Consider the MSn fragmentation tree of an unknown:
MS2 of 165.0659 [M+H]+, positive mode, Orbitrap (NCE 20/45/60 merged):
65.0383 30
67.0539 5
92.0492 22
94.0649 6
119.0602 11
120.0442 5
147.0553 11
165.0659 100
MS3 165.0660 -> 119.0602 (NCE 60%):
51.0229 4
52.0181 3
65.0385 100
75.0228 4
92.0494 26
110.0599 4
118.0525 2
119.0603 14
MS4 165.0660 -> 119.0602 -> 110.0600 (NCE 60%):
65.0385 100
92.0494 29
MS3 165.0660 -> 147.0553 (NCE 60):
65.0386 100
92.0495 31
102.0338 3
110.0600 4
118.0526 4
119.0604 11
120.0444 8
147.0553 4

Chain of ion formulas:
C8H9N2O2+ -(CH2O2)-> C7H7N2+
C8H9N2O2+ -(H2O)-> C8H7N2O+
1. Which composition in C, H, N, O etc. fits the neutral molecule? C8H8N2O2
2. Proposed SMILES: O=C(O)c1cncnc1C1CC1
